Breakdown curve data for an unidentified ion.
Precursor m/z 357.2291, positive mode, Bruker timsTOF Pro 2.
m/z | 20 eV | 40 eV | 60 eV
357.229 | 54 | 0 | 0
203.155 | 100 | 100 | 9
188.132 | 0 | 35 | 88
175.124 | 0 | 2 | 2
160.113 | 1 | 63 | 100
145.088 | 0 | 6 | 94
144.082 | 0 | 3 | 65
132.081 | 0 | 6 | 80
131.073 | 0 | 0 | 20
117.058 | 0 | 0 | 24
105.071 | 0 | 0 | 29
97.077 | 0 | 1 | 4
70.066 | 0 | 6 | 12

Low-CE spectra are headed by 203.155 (C13H19N2+); high-CE spectra are headed by 160.113 (C11H14N+).
By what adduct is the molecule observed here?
[M+H]+
Which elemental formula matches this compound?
C20H28N4O2
Assigned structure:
O1CCCC(c2nnc(CN3CCN(c4cccc(C)c4C)CC3)o2)C1
